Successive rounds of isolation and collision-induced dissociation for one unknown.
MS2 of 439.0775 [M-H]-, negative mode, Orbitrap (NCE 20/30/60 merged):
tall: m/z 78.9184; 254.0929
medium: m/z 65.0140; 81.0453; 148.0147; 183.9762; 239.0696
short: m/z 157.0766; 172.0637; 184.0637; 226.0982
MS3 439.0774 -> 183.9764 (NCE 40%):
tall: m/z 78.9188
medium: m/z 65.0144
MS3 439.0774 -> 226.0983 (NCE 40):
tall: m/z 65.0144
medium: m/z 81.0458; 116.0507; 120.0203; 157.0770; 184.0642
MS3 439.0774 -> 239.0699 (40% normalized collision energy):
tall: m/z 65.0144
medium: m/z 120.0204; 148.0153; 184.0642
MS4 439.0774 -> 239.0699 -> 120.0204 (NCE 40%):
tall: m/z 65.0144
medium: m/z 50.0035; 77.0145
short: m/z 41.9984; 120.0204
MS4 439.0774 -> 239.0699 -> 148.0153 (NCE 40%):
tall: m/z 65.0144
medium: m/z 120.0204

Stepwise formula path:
C21H20BrN4O2- -(C14H13N3O2)-> C7H7BrN-
C21H20BrN4O2- -(C8H8BrNO)-> C13H12N3O-
C21H20BrN4O2- -(C8H11BrN)-> C13H9N3O2- -(C8H7O)-> C5H2N3O-
{"formula": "C21H21BrN4O2", "smiles": "Cc1cc(Br)ccc1NC(=O)CN(C)C(=O)c1cc(Cc2ccccc2)[nH]n1"}
